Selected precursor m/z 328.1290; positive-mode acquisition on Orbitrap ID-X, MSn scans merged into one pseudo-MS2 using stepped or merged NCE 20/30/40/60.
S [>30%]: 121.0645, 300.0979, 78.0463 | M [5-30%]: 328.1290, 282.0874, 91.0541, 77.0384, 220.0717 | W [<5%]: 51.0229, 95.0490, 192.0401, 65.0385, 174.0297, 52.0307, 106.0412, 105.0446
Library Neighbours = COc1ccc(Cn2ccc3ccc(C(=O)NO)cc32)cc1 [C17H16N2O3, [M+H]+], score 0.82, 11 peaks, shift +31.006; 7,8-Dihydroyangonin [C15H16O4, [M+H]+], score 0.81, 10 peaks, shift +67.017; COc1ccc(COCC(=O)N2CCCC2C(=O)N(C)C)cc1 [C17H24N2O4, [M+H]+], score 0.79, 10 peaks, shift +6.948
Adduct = [M+H]+
Candidate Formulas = C15H19F2N3OS (+0.1 ppm), C17H17N3O4 (-0.6 ppm), C11H18N7O3P (+2.6 ppm), C18H18FN3S (+3.6 ppm); 26 CHNOPSFCl formulas within 5 ppm
Formula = C17H17N3O4
Precursor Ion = C17H18N3O4+
Fragments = 300.0979 C15H14N3O4+; 282.0874 C15H12N3O3+; 121.0645 C8H9O+; 91.0541 C7H7+; 78.0463 C6H6+
Neutral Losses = C2H4 (ethylene) to 300.0979; C2H6O (ethanol) to 282.0874
Diagnostic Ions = 121.0645 = methoxybenzyl, 91.0541 = benzyl/tropylium, 77.0384 = phenyl
Groups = ester, methoxy, benzene ring, pyridine, pyrazole
Smiles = CCOC(=O)c1c[nH]c2c(cnn2Cc2ccc(OC)cc2)c1=O
